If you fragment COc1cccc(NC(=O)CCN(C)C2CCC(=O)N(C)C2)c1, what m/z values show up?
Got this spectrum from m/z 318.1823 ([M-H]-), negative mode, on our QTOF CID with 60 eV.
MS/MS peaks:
91.018 = 6
96.046 = 3
107.038 = 66
108.046 = 8
120.045 = 3
122.061 = 13
134.025 = 100
147.032 = 4
148.040 = 9
160.040 = 16
